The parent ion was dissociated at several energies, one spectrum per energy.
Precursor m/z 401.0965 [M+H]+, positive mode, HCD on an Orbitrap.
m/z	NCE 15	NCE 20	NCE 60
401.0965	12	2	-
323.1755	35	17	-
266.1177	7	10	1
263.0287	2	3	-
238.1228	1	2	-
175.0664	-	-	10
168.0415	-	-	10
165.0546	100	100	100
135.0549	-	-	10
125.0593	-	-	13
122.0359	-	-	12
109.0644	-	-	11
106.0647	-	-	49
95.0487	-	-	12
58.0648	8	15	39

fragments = 165.0546 C9H9O3+, 125.0593 C7H9O2+, 122.0359 C7H6O2+, 109.0644 C7H9O+, 95.0487 C6H7O+
formula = C20H17FN2O4S
smiles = c1ccc(-n2ccnc(SCC(=O)c3cc(OC)ccc3OC)c2=O)cc1F
